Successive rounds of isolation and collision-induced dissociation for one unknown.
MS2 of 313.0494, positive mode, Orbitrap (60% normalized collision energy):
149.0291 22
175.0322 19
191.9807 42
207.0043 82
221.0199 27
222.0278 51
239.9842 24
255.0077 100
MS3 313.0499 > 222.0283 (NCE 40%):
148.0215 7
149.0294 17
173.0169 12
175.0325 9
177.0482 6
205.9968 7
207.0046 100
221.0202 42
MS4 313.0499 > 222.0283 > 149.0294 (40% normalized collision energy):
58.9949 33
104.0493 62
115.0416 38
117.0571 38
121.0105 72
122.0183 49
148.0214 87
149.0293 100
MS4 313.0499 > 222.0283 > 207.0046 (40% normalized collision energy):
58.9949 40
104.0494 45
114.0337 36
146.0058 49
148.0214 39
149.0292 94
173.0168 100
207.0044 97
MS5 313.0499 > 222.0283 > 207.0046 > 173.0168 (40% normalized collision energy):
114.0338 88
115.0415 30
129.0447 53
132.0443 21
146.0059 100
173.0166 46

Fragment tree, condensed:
C13H17N2OS3+ -(C3H7OS)-> C10H10N2S2+ -(CH3)-> C9H7N2S2+ -(H2S)-> C9H5N2S+
Adduct: [M+H]+
Formula: C13H16N2OS3
Smiles: c1(SC)nc(SC)nc2sc3c(c12)CC(C)(C)OC3
Name: 6,6-dimethyl-2,4-bis(methylsulfanyl)-5,8-dihydro-6H-pyrano[4',3':4,5]thieno[2,3-d]pyrimidine
